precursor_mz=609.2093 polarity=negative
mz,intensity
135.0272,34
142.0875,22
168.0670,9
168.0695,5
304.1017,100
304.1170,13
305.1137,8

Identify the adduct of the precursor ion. [2M-H]-. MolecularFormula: C16H19NO3S. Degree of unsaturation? 8. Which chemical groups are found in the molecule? carboxylic acid, amide, thioether, benzene ring. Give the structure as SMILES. O=C(O)C1CCC(NC(=O)C2CSc3ccccc32)CC1. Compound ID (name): 4-(2,3-dihydro-1-benzothiophene-3-amido)cyclohexane-1-carboxylic acid. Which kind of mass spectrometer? Bruker timsTOF Pro 2. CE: 20/40/60 eV combined. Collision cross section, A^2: 243.4.
